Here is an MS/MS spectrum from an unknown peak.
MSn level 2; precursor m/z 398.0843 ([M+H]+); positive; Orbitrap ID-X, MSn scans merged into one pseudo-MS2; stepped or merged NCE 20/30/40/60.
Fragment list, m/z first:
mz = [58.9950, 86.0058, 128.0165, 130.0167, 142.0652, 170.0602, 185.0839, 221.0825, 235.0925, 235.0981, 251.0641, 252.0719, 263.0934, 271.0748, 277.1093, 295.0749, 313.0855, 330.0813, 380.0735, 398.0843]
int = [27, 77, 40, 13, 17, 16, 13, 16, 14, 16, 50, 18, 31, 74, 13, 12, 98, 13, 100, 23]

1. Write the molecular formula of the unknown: C19H16ClN5OS
2. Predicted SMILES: CC(O)(C#Cc1ccc2c(c1)N(c1nc(N)ncc1Cl)CC2)c1nccs1
